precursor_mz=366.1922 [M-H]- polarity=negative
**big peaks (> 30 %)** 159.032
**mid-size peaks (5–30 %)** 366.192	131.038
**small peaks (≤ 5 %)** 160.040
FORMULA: C20H25N5O2
RDBE: 11
CLASS: Quinolines and derivatives / Quinolones and derivatives
SMILES: O=c1ccc2cc(OCCCCc3nnnn3C3CCCCC3)ccc2[nH]1
NAME: 3,4-Dehydro Cilostazol
INSTRUMENT: Orbitrap ID-X, MSn scans merged into one pseudo-MS2
COLLISION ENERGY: merged NCE 20/30/40/60
